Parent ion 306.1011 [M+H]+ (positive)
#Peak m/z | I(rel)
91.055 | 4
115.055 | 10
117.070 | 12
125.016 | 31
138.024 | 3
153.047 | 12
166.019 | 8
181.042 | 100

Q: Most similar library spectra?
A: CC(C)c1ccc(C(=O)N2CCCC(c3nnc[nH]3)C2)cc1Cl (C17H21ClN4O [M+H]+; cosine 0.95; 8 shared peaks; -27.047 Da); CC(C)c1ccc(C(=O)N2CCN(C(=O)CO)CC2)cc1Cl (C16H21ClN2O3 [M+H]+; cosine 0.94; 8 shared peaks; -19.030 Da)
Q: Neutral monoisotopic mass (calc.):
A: 305.0931
Q: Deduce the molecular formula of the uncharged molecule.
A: C15H16ClN3O2
Q: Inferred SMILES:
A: Cc1cc(NC(=O)c2ccc(C(C)C)c(Cl)c2)nc(=O)[nH]1
Q: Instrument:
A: Bruker timsTOF Pro 2
Q: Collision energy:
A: 40 eV
Q: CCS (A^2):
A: 178.1
